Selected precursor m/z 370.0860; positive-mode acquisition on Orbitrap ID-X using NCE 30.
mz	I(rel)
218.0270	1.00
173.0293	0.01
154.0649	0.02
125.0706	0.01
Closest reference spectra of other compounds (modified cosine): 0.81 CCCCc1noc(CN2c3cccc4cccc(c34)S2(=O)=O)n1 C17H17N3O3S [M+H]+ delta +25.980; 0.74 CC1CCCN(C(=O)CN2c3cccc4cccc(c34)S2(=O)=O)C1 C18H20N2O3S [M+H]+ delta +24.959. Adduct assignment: [M+H]+. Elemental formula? C18H15N3O4S. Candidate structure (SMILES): COc1ncccc1NC(=O)CN1c2cccc3cccc(c23)S1(=O)=O.
